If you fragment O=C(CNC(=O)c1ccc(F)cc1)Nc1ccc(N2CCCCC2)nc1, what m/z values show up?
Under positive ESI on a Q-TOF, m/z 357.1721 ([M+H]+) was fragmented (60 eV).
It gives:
x=95.030 y=54 (C6H4F+); x=109.064 y=7; x=122.072 y=18 (C6H8N3+); x=123.025 y=100 (C7H4FO+); x=134.072 y=20 (C7H8N3+); x=148.051 y=7 (C7H6N3O+); x=148.087 y=7 (C8H10N3+); x=160.088 y=7; x=176.119 y=12; x=178.135 y=10; x=188.118 y=14 (C11H14N3+); x=190.134 y=15 (C11H16N3+)
Collision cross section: 194.6
